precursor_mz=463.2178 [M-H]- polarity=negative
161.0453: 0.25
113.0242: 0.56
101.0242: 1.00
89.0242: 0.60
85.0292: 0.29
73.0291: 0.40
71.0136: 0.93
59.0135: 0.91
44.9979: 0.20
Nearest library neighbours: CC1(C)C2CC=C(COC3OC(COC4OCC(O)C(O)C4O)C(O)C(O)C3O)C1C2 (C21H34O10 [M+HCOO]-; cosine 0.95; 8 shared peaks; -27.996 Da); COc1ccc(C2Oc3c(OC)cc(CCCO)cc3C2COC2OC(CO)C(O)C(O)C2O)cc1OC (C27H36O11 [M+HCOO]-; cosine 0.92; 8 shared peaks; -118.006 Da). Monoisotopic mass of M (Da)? 464.2258. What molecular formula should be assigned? C21H36O11. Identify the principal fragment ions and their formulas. 161.0453 C6H9O5-, 113.0242 C5H5O3-, 101.0242 C4H5O3-, 89.0242 C3H5O3-, 85.0292 C4H5O2-, 73.0291 C3H5O2-, 71.0136 C3H3O2-, 59.0135 C2H3O2-. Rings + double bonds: 4. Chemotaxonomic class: Organic oxygen compounds > Organooxygen compounds > Carbohydrates and carbohydrate conjugates. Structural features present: alcohol, glycoside. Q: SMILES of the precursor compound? CC12CCC(C(OC3OC(COC4OCC(O)(CO)C4O)C(O)C(O)C3O)C1)C(C)(C)O2. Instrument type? Orbitrap ID-X. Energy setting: NCE 45%.
